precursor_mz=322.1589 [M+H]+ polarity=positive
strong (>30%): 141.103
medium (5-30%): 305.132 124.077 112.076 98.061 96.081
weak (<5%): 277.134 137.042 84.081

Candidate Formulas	C14H17F2N7 (+0.9 ppm), C16H23N3O2S (+1.6 ppm), C12H23N3O7 (-6.2 ppm), C9H20FN9OS (+6.4 ppm), C17H24NO3P (+7.0 ppm); 33 CHNOPSFCl formulas within 10 ppm
Formula	C16H23N3O2S
Precursor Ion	C16H24N3O2S+
Fragments	305.132 C16H21N2O2S+; 141.103 C7H13N2O+; 124.077 C7H10NO+; 112.076 C6H10NO+; 98.061 C5H8NO+; 96.081 C6H10N+
Smiles	NC(=O)C1CCN(CC(=O)N2CCCC2c2ccsc2)CC1
Instrument	Bruker timsTOF Pro 2
Collision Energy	40 eV
Ccs	176.8
